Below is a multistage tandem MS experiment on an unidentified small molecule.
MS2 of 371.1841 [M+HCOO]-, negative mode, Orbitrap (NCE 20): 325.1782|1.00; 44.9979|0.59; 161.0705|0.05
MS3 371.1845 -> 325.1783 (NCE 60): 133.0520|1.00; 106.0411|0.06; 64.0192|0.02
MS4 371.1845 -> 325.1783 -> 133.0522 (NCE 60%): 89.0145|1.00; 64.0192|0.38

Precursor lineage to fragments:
C18H23N6O3- -(CH2O2)-> C17H21N6O- -(C11H16N2O)-> C6H5N4-
1. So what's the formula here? C17H22N6O
2. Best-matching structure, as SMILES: Cc1nnc2ccc(NCC(c3ccco3)N3CCCCC3)nn12
